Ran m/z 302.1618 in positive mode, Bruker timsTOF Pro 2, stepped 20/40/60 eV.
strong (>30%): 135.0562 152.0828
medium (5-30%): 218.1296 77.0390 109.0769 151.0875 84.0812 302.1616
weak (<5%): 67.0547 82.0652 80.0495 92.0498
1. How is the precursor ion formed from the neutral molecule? [M+H]+
2. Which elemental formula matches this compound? C15H19N5O2
3. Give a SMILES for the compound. c1(C2CC2)cc(C(=O)NC2(c3noc(C)n3)CCCC2)n[nH]1
